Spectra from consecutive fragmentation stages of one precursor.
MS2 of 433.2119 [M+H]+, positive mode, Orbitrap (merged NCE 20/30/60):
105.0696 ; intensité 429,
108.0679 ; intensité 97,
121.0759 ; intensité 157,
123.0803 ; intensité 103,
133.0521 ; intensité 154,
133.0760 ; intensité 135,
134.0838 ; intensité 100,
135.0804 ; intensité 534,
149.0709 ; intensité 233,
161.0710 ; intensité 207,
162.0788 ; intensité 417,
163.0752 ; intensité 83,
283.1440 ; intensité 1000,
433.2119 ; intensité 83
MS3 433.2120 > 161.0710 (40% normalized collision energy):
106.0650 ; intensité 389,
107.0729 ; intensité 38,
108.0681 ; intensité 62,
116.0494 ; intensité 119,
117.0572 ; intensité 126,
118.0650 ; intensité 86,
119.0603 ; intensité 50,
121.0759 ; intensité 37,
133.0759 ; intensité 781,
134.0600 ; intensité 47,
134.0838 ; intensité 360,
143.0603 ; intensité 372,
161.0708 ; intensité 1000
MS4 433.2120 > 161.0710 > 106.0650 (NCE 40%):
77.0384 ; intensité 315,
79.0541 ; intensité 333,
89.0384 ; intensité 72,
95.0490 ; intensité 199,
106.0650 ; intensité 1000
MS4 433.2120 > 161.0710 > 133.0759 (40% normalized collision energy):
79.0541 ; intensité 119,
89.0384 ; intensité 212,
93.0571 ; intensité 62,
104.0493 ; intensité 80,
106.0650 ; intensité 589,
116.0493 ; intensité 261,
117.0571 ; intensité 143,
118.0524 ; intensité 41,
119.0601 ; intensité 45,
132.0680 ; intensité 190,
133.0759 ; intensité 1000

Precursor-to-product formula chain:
C26H29N2O4+ -(C17H20O3)-> C9H9N2O+ -(C2HNO)-> C7H8N+
C26H29N2O4+ -(C17H20O3)-> C9H9N2O+ -(CO)-> C8H9N2+
Question: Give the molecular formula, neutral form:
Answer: C26H28N2O4
Question: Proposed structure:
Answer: Cc1cccc(C)c1OCC(=O)Nc1cccc(NC(=O)COc2c(C)cccc2C)c1
